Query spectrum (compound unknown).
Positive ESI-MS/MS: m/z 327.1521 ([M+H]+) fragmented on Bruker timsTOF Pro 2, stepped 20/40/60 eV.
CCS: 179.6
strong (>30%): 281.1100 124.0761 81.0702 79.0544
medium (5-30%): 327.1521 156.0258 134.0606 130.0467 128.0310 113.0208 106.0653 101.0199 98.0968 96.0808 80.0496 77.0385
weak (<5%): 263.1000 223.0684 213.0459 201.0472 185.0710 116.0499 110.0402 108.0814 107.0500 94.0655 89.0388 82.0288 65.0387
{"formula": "C16H20F2N2O3", "name": "N'-(3,5-difluorophenyl)-N-(3-ethoxy-2,2-dimethylcyclobutyl)ethanediamide", "smiles": "CCOC1CC(NC(=O)C(=O)Nc2cc(F)cc(F)c2)C1(C)C"}
